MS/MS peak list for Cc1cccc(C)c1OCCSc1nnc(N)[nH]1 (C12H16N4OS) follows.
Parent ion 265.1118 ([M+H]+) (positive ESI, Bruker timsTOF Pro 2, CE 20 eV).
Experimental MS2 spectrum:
105.0702:5 115.0076:24 117.0232:5 143.0392:100 149.0970:8 265.1124:19
Collision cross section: 159.4
